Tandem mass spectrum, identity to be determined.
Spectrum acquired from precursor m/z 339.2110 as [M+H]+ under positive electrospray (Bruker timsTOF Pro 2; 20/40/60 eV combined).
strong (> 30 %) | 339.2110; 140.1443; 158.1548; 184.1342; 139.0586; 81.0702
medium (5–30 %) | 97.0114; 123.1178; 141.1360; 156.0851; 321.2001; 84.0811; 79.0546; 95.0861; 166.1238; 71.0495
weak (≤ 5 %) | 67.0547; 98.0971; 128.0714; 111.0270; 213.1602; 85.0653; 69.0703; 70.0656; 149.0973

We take [M+H]+, so the intact neutral weighs 339.2110 - 1.0073 = 338.2037 Da.
At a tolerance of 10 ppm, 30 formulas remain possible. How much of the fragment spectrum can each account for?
C18H30N2O2S +2.7 ppm, 91%
C10H26N8O5 +3.3 ppm, 81%
C11H27FN8OS +7.3 ppm, 82%
The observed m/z 128.0714 matches C6H10NO2+, which is contained in C18H30N2O2S and absent from C11H27FN8OS.
We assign C18H30N2O2S, which fits the MS/MS peaks best (+2.7 ppm; RDBE = 5).
So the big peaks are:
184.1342 C10H18NO2+, loss of C8H13NS
158.1548 C9H20NO+, loss of C9H11NOS
140.1443 C9H18N+, loss of C9H13NO2S
139.0586 C8H11S+, loss of C10H20N2O2
81.0702 C6H9+, loss of C12H22N2O2S
Result: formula C18H30N2O2S, SMILES CC(C)CC1(CO)CCCN1C(=O)NCC(C)(C)c1cccs1
